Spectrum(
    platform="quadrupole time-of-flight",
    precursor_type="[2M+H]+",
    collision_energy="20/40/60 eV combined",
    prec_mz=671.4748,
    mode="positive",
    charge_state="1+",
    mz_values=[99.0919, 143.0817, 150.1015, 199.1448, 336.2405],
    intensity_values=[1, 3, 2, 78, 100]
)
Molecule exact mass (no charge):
335.2321
Formula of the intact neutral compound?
C17H29N5O2
Can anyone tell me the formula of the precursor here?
C34H59N10O4+
Determine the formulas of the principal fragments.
336.2405 C17H30N5O2+; 199.1448 C10H19N2O2+; 143.0817 C6H11N2O2+
Top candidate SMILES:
CC(C)COC(=O)N1CCN(Cc2nnc(C3CCC3)n2C)CC1
